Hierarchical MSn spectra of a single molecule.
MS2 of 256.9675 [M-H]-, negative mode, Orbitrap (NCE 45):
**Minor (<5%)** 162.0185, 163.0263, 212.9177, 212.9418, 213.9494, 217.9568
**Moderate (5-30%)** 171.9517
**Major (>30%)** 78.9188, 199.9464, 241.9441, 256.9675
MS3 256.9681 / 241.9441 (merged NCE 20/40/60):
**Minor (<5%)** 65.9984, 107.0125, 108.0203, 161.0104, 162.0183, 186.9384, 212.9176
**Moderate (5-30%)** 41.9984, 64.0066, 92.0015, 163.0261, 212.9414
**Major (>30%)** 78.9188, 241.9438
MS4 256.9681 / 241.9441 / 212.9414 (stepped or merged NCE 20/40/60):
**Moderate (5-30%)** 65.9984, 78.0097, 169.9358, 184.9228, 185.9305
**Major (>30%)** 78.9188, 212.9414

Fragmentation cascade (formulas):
C7H6BrN4O2-, minus CH3 gives C6H3BrN4O2-, minus CHO gives C5H2BrN4O-
{"formula": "C7H7BrN4O2", "class": "Purines and purine derivatives", "smiles": "Cn1c(=O)c2[nH]c(Br)nc2n(C)c1=O", "name": "8-Bromotheophylline"}
